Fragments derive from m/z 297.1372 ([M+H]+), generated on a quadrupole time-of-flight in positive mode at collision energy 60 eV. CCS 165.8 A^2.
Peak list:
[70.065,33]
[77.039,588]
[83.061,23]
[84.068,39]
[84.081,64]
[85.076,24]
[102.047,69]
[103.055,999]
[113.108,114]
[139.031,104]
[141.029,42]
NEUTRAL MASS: 296.1292
PRECURSOR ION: C15H22ClN2O2+
FRAGMENTS: 113.108 C6H13N2+, 103.055 C8H7+, 77.039 C6H5+
DIAGNOSTIC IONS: 77.039 = phenyl
FORMULA: C15H21ClN2O2
RDBE: 6
GROUPS: carboxylic acid, tertiary amine, benzene ring, piperazine, aryl chloride
SMILES: C(C)(c1ccccc1Cl)N1CCN(C(C)C(=O)O)CC1
